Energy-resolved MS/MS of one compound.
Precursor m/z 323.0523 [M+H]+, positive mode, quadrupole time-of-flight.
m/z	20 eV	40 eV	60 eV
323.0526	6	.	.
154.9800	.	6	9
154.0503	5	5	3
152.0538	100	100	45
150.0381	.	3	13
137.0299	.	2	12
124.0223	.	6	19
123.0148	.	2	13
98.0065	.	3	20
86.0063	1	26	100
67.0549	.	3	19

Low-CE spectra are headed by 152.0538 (C8H10NS+); high-CE spectra are headed by 86.0063 (C3H4NS+).
Fragments: 152.0538 C8H10NS+; 150.0381 C8H8NS+; 137.0299 C7H7NS+; 124.0223 C6H6NS+; 123.0148 C6H5NS+; 98.0065 C4H4NS+; 86.0063 C3H4NS+; 67.0549 C5H7+
Formula: C14H14N2O3S2
Name: 5-{[1-(1,3-thiazol-2-yl)cyclopentyl]carbamoyl}thiophene-2-carboxylic acid
Smiles: O=C(O)c1ccc(C(=O)NC2(c3nccs3)CCCC2)s1
